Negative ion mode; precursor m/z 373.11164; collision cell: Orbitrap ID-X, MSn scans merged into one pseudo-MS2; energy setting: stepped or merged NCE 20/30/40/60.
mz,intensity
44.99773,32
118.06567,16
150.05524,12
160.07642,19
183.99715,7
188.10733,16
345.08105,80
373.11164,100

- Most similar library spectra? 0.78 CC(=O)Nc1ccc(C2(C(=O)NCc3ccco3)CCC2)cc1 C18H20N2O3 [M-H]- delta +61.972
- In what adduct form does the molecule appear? [M-H]-
- Determine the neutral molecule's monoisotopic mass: 374.1197
- Candidate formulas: C10H20F2N6O5S (+1.4 ppm), C20H20ClFN2O2 (-2.2 ppm), C15H17F3N4O4 (-3.4 ppm); 62 CHNOPSFCl formulas within 5 ppm
- State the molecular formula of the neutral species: C20H20ClFN2O2
- State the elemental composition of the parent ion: C20H19ClFN2O2-
- Known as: N-[(3-CHLORO-4-FLUOROPHENYL)METHYL]-1-(4-ACETAMIDOPHENYL)CYCLOBUTANE-1-CARBOXAMIDE
- SMILES: CC(=O)Nc1ccc(C2(C(=O)NCc3ccc(F)c(Cl)c3)CCC2)cc1
